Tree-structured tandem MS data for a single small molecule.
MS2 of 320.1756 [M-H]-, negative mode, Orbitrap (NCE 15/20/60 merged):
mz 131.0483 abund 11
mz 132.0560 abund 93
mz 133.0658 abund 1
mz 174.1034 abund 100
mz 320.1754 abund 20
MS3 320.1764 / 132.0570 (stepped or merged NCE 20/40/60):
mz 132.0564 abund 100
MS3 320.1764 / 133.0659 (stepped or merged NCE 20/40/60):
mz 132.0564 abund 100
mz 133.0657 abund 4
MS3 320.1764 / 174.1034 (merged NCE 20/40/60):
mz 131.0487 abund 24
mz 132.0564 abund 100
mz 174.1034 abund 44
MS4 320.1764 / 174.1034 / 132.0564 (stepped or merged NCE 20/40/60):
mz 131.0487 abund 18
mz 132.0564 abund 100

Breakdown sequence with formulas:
C20H22N3O-, minus C13H16O gives C7H6N3-
C20H22N3O-, minus C11H13N3 gives C9H9O-
C20H22N3O-, minus C10H10O gives C10H12N3-, minus C3H6 gives C7H6N3-
formula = C20H23N3O
smiles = C(Nc1nc2ccccc2n1CCC)c1cccc(CC=C)c1O
